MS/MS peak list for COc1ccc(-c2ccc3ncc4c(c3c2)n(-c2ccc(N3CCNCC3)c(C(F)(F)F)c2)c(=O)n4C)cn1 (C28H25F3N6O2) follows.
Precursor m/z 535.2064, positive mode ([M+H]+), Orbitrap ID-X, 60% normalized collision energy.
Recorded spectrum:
strong (>30%): 535.207 478.150 404.151 170.084 169.076 143.073
medium (5-30%): 464.134 459.157 433.155 420.147 305.104 277.109 275.094 264.077 184.100 183.092 167.073 131.073 130.065 56.049
